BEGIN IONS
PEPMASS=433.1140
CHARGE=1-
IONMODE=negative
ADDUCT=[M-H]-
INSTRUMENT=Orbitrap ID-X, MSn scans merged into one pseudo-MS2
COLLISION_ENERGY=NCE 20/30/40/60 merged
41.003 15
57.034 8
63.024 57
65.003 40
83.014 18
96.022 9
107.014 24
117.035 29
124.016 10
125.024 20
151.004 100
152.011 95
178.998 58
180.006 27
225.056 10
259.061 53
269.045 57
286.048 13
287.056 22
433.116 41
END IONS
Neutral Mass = 434.1213
Formula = C21H22O10
Precursor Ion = C21H21O10-
Np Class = Shikimates and Phenylpropanoids / Flavonoids / Dihydroflavonols
Groups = ketone, phenol, alcohol, glycoside, benzene ring
Smiles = CC1OC(OC2C(=O)c3c(O)cc(O)cc3OC2c2ccc(O)cc2)C(O)C(O)C1O
Name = Isoengeletin
